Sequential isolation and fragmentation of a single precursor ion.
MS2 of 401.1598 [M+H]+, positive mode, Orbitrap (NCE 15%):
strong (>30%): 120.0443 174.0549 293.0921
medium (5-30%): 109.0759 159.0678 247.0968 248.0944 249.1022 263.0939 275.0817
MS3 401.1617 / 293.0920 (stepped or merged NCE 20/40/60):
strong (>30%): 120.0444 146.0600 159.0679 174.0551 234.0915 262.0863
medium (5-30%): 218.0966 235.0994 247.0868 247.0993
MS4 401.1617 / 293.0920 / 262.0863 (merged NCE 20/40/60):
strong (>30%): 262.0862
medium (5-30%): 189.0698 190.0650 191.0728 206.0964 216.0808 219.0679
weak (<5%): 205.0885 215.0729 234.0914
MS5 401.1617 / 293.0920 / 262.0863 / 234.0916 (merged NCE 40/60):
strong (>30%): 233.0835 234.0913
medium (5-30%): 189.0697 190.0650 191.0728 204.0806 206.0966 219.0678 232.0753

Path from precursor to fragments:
C23H21N4O3+, minus C6H8N2 gives C17H13N2O3+, minus HNO gives C17H12NO2+, minus CO gives C16H12NO+
{"formula": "C23H20N4O3", "name": "BoNT-IN-1", "smiles": "Cc1ccnc(NC(c2ccccc2[N+](=O)[O-])c2ccc3ccc(C)nc3c2O)c1"}
